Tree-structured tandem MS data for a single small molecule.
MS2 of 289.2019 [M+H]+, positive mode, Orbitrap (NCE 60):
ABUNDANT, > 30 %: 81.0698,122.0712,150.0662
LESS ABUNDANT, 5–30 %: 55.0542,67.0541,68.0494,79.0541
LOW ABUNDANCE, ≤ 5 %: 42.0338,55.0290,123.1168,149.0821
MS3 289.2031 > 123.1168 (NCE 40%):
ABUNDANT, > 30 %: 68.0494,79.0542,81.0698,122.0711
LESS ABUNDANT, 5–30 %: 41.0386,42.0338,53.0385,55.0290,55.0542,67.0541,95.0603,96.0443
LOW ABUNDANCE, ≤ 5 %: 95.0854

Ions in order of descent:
C16H25N4O+ -(C7H10N4O)-> C9H15+
{"formula": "C16H24N4O", "smiles": "O=C(NC1CC1C1CCCCC1)C1CCCn2ncnc21"}
